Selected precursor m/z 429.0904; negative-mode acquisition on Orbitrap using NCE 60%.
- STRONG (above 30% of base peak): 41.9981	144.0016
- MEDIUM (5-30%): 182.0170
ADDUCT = [M+Cl]-
FORMULA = C18H20ClFN4O3
PRECURSOR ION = C18H20Cl2FN4O3-
FRAGMENTS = 182.0170 C9H6ClFN-, 144.0016 C6H4ClFN-, 41.9981 CNO-
GROUPS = lactam, urea, benzene ring, aryl fluoride, aryl chloride
SMILES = O=C1C(NC(=O)NC2CC(=O)N(C3CC3)C2)CCN1c1ccc(F)c(Cl)c1
